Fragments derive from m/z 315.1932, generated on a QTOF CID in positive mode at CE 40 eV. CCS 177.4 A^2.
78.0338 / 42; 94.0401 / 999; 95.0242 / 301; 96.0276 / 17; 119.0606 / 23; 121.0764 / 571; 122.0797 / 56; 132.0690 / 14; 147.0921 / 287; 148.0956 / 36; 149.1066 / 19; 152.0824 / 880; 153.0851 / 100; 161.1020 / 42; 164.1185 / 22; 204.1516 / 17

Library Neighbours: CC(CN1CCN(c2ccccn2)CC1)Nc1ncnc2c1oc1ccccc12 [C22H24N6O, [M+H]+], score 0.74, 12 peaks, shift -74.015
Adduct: [M+H]+
Formula: C16H22N6O
Rdbe: 9
Smiles: C1CN(CC(C)NC(=O)c2cc[nH]n2)CCN1c1ccccn1
